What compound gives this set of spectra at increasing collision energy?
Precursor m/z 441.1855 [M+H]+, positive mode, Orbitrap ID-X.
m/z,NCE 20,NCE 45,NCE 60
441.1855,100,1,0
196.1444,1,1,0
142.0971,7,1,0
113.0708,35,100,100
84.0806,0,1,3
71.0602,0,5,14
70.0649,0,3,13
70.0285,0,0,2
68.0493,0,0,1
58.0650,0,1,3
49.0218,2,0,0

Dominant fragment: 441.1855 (C24H27ClFN4O+) at low energy, 113.0708 (C5H9N2O+) at high energy.
Molecular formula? C24H26ClFN4O
Annotated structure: C1CC(c2cn(-c3ccc(F)cc3)c3ccc(Cl)cc23)CCN1CCN1CCNC1=O
Any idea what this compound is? Sertindole
